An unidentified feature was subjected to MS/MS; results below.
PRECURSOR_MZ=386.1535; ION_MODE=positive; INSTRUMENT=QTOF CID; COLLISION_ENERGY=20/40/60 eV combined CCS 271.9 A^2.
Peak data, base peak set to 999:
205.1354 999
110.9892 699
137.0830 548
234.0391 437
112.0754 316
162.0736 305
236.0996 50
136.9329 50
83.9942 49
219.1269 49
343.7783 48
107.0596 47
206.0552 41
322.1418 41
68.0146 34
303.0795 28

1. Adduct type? [M+H]+
2. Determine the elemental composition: C20H23N3O3S
3. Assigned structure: CC(NC(=O)c1cccs1)C(=O)N1CCC(C(=O)Nc2ccccc2)CC1
